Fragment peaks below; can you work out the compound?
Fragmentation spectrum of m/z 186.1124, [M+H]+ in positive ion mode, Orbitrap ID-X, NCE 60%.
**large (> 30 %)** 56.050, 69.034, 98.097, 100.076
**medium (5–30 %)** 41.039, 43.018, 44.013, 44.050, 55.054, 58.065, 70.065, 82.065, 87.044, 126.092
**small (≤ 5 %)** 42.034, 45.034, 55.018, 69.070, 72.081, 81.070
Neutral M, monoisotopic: 185.1052. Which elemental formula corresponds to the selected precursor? C9H16NO3+. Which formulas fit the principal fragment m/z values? 100.076 C5H10NO+, 98.097 C6H12N+, 70.065 C4H8N+, 69.034 C4H5O+, 56.050 C3H6N+. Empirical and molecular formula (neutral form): C9H15NO3. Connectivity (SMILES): N1(C(C)CC(=O)O)CCCCC1=O. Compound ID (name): 3-(2-oxopiperidin-1-yl)butanoic acid.
